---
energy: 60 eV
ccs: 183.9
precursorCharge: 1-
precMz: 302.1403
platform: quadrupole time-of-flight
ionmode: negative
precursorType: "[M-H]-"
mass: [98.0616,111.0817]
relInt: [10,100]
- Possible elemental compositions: C10H21N7O2S (-0.6 ppm), C9H23ClFN5O3 (+0.8 ppm), C17H21NO4 (+1.7 ppm), C18H17N5 (-2.7 ppm); 23 CHNOPSFCl formulas within 10 ppm
- Formula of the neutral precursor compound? C17H21NO4
- Assigned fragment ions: 111.0817 C7H11O-, 98.0616 C5H8NO-
- Molecular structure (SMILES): C=C(C)C1OCCC1C(=O)N(C)Cc1ccc(C(=O)O)cc1
